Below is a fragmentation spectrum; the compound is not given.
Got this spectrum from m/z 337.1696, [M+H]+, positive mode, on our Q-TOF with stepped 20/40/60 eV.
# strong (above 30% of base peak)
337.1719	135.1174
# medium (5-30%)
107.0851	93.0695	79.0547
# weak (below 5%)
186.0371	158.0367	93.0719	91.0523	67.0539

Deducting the [M+H]+ adduct from the precursor gives 337.1696 - 1.0073 = 336.1623 Da.
Accurate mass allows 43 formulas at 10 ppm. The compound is C16H24N4O2S (+1.0 ppm, 7 rings plus double bonds).
Peak-by-peak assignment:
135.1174 C10H15+, loss of C6H10N4O2S
107.0851 C8H11+, loss of C8H14N4O2S
93.0695 C7H9+, loss of C9H16N4O2S
79.0547 C6H7+, loss of C10H18N4O2S
Fragment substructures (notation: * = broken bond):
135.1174 *C12CC3CC(CC(C3)C1)C2
Structure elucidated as CC(Sc1n[nH]c(=O)n1C)C(=O)NC12CC3CC(CC(C3)C1)C2; its formula is C16H24N4O2S.
